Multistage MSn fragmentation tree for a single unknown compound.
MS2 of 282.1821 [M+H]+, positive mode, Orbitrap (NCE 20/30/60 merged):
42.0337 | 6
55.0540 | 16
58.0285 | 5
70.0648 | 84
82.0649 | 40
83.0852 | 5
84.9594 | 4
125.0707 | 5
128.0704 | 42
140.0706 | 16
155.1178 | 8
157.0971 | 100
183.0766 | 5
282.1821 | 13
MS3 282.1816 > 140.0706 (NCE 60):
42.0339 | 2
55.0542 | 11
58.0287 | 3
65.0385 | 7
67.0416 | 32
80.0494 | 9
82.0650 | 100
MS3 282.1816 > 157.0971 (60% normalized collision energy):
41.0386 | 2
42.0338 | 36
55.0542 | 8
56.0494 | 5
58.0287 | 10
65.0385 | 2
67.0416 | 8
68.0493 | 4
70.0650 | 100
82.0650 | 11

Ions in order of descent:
C14H24N3O3+ -(C7H14N2O)-> C7H10NO2+
C14H24N3O3+ -(C7H11NO)-> C7H13N2O2+
Question: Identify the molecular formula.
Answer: C14H23N3O3
Question: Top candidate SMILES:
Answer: O=C1COC2(CCN(C(=O)NC3CCCCC3)CC2)N1
